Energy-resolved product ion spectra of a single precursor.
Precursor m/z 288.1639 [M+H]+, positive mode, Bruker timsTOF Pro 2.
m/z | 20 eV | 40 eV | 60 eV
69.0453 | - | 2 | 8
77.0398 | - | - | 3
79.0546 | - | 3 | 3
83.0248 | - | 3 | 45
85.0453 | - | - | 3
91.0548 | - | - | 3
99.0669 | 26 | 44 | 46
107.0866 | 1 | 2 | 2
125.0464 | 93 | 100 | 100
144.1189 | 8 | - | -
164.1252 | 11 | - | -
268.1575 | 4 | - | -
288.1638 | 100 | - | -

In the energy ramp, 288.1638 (C12H20F2N5O+) starts as the base peak and 125.0464 (C4H5N4O+) ends as it.
1. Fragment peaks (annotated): 164.1252 C8H16F2N+; 125.0464 C4H5N4O+; 99.0669 C3H7N4+; 83.0248 C3H3N2O+
2. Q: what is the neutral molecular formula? C12H19F2N5O
3. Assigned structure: Cn1nncc1NC(=O)NCCC1CCC(F)(F)CC1
